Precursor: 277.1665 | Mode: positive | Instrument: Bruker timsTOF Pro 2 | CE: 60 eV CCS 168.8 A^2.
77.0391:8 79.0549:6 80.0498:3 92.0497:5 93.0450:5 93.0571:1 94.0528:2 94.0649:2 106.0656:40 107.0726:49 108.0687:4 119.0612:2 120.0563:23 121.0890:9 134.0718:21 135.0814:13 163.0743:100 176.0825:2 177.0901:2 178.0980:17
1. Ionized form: [M+H]+
2. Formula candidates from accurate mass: C11H21FN4O3 (-2.0 ppm), C14H20N4O2 (+2.2 ppm), C9H21ClN8 (+5.3 ppm); 8 CHNOPSFCl formulas within 10 ppm
3. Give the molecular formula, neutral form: C14H20N4O2
4. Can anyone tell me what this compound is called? N-(propan-2-yl)-2-({1,4,6-trimethyl-1H-pyrazolo[3,4-b]pyridin-3-yl}oxy)acetamide
5. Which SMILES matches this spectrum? Cc1cc(C)c2c(OCC(=O)NC(C)C)nn(C)c2n1
